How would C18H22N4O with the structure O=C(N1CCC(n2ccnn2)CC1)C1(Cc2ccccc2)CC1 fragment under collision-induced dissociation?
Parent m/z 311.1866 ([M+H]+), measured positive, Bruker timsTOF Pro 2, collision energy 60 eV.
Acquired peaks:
77.039, 2 = C6H5+
91.055, 100 = C7H7+
103.055, 9 = C8H7+
115.055, 12 = C9H7+
116.062, 16 = C9H8+
128.062, 4 = C10H8+
129.070, 9 = C10H9+
131.086, 8 = C10H11+
